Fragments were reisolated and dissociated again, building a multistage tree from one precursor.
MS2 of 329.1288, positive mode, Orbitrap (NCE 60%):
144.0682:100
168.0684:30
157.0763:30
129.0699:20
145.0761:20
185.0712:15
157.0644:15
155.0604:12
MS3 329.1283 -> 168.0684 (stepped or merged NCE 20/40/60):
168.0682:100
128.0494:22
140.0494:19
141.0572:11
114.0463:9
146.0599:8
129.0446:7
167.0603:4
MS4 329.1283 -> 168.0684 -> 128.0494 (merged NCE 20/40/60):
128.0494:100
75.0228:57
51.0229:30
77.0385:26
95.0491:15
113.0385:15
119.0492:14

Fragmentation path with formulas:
C21H17N2O2+ -(C10H9O2)-> C11H8N2+ -(C2H2N)-> C9H6N+
Adduct: [M+H]+. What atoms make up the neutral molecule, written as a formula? C21H16N2O2. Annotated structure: O=C(COc1cccc2ccccc12)Nc1cccc2cccnc12. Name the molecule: 2-naphthalen-1-yloxy-N-quinolin-8-ylacetamide.
